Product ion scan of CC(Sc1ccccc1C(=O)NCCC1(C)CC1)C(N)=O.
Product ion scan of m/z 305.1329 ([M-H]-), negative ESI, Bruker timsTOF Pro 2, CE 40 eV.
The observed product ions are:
Tall, over 30%: m/z 92.0509 [C6H6N-] / 217.1352 / 234.0967 [C13H16NOS-]
Medium, 5 to 30%: m/z 86.9908 [C3H3OS-] / 109.0117 [C6H5S-] / 117.0452 / 145.0410 / 186.0958
Short, up to 5%: m/z 72.0456 [C3H6NO-] / 135.0557 / 136.0413 / 146.0608 [C9H8NO-] / 152.0176 [C7H6NOS-] / 161.0352 / 163.0217 [C9H7OS-] / 204.0362 [C10H8N2OS-]
